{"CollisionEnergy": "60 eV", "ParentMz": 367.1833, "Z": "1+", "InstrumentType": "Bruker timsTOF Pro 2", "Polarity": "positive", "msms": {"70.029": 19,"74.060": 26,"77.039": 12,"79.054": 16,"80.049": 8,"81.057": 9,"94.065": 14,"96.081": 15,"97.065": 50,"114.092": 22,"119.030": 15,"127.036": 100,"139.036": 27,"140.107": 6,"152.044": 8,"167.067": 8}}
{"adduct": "[M+H]+", "formula": "C19H24F2N2O3", "smiles": "CC1OCCC12CN(C(=O)NCC1(c3ccc(F)cc3F)CC1)CCO2", "name": "N-{[1-(2,4-difluorophenyl)cyclopropyl]methyl}-1-methyl-2,6-dioxa-9-azaspiro[4.5]decane-9-carboxamide"}
